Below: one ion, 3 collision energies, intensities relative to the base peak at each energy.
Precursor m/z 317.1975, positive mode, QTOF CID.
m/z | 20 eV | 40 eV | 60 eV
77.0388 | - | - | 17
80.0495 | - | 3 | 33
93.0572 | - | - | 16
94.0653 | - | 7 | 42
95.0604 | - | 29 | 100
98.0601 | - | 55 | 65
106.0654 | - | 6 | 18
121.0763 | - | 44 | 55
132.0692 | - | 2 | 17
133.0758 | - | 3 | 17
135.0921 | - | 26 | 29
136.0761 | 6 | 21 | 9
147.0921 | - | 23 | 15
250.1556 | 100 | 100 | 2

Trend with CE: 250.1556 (C13H20N3O2+) dominant early, 95.0604 (C5H7N2+) dominant late.
Q: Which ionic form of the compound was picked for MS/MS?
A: [M+H]+
Q: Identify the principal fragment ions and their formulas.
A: 250.1556 C13H20N3O2+, 147.0921 C9H11N2+, 136.0761 C8H10NO+, 135.0921 C8H11N2+, 133.0758 C8H9N2+, 132.0692 C8H8N2+, 121.0763 C7H9N2+, 106.0654 C7H8N+
Q: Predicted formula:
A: C17H24N4O2
Q: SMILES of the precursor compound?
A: Cn1cc(C2CN(C(=O)CCCn3cccc3)CC2CO)cn1
